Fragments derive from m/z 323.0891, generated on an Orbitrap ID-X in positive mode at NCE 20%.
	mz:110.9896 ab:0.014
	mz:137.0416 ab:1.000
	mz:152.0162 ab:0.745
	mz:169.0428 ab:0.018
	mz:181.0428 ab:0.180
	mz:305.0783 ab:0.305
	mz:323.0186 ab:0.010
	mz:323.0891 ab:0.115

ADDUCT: [M+H]+
FORMULA: C15H18N2O2S2
PRECURSOR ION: C15H19N2O2S2+
FRAGMENTS: 305.0783 C15H17N2OS2+, 181.0428 C8H9N2OS+, 152.0162 C7H6NOS+, 137.0416 C8H9S+
NEUTRAL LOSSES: H2O (water) to 305.0783
SMILES: CSc1ncccc1C(=O)NCC(C)(O)Cc1ccsc1
